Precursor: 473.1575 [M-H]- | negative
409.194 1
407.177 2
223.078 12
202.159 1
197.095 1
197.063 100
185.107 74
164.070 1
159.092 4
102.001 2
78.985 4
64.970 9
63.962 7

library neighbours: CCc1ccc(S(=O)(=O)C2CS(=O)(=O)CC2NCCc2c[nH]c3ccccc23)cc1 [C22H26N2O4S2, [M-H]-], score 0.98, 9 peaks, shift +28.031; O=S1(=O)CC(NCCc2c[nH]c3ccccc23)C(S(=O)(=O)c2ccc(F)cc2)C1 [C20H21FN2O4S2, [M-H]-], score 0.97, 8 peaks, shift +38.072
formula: C24H30N2O4S2
rdbe: 11
smiles: CC(C)(C)c1ccc(S(=O)(=O)C2CS(=O)(=O)CC2NCCc2c[nH]c3ccccc23)cc1
instrument: Orbitrap ID-X
collision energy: NCE 30
